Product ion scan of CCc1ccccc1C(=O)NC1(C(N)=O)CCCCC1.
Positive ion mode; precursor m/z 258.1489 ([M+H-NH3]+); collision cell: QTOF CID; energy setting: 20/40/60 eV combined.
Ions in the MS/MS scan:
strong [above 30% of base peak] at m/z 133.065.
medium [5-30%] at m/z 77.039 79.054 103.055 105.070 115.055 230.154.
weak [below 5%] at m/z 91.055.
CCS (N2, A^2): 158.4
